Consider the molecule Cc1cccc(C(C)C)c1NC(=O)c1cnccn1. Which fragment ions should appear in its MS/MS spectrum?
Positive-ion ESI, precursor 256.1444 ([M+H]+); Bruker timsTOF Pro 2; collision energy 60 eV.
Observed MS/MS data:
Ion m/z = 79.030; 91.055; 106.066; 115.055; 117.058; 134.097; 143.073; 158.097
rel_int = 100; 69; 15; 34; 17; 17; 15; 36
